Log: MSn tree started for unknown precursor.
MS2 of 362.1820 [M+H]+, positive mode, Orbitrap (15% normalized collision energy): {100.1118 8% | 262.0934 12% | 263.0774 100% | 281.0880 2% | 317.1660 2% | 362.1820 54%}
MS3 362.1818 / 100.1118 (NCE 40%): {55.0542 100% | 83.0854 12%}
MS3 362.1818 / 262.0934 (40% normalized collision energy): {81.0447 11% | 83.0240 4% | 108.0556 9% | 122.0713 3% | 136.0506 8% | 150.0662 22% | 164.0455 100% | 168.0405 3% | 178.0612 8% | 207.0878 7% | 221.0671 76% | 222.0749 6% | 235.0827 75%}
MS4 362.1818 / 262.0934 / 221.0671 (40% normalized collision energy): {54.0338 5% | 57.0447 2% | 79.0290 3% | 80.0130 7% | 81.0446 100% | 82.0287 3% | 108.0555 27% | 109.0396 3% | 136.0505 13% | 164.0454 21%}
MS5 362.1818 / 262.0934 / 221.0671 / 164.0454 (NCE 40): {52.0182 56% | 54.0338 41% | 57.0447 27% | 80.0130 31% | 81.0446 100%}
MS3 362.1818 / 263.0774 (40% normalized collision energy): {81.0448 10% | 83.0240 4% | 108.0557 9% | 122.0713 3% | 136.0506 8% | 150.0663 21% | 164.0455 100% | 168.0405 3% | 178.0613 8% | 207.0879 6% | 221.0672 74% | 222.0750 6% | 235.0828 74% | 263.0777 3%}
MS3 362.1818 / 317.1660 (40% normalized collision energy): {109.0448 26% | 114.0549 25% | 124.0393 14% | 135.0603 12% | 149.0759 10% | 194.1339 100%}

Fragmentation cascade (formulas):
C17H24N5O4+, minus C11H10N4O4 gives C6H14N+
C17H24N5O4+, minus C6H12O gives C11H12N5O3+, minus C2H3N gives C9H9N4O3+, minus C2H3NO gives C7H6N3O2+
C17H24N5O4+, minus C6H13N gives C11H11N4O4+
{"formula": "C17H23N5O4", "smiles": "Cn1c(=O)c2nc(CCC(=O)NC3CCCCC3)c(=O)[nH]c2n(C)c1=O"}
